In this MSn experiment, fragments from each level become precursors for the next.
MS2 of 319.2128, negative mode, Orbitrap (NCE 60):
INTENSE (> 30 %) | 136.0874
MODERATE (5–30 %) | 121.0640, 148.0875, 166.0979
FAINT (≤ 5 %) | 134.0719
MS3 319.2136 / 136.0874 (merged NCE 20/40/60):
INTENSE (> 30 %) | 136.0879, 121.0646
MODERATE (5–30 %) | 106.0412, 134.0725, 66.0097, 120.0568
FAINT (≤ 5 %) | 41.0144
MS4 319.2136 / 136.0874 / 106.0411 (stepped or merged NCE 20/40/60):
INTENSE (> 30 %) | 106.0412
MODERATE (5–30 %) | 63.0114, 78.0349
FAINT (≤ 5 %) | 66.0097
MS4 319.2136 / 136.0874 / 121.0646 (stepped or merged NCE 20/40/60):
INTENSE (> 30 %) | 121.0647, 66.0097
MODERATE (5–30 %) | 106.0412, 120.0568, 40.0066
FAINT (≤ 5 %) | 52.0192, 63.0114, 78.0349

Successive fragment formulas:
C17H27N4O2-, minus C10H17NO2 gives C7H10N3-, minus C2H6 gives C5H4N3-
C17H27N4O2-, minus C10H17NO2 gives C7H10N3-, minus CH3 gives C6H7N3-
Adduct: [M-H]-
Formula: C17H28N4O2
Smiles: O=C(Cc1nc(C2CCOCC2)n[nH]1)NCCCC1CCCC1
